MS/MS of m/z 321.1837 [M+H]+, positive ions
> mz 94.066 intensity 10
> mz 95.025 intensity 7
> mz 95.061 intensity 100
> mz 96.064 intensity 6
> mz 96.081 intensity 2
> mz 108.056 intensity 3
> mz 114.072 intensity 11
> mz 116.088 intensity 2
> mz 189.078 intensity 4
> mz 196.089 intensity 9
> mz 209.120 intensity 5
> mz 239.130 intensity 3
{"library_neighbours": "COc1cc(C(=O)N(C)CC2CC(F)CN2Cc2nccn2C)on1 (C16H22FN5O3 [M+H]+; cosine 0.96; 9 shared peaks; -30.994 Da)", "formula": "C15H21FN6O", "fragments": "209.120 C10H14FN4+; 196.089 C9H11FN3O+; 189.078 C9H9N4O+; 114.072 C6H9FN+; 95.025 C4H3N2O+; 94.066 C6H8N+", "smiles": "Cn1ccnc1CN1CC(F)CC1CN(C)C(=O)c1cc[nH]n1", "instrument": "Bruker timsTOF Pro 2", "collision_energy": "40 eV", "ccs": "169.1"}
